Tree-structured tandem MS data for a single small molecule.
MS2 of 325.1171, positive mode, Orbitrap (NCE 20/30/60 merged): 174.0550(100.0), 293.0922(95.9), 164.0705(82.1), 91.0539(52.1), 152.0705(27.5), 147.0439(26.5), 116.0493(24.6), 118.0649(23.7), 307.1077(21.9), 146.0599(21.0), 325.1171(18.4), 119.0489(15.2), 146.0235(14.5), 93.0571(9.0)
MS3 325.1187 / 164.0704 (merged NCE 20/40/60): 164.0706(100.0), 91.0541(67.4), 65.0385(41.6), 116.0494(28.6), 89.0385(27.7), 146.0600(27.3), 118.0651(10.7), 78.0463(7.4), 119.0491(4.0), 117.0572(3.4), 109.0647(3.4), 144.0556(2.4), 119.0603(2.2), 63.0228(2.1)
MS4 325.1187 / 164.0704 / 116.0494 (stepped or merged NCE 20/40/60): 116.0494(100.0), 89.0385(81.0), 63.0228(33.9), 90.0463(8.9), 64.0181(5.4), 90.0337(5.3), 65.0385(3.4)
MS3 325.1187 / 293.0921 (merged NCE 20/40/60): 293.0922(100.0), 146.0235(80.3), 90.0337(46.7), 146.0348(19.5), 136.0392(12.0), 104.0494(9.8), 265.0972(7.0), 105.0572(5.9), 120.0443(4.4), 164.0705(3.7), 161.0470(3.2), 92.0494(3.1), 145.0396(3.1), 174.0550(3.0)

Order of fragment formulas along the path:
C18H17N2O4+, minus C9H7NO2 gives C9H10NO2+, minus CH4O2 gives C8H6N+
C18H17N2O4+, minus CH4O gives C17H13N2O3+
adduct	[M+H]+
formula	C18H16N2O4
smiles	COC(=O)c1cccc(NC(=O)Cc2noc3ccc(C)cc23)c1
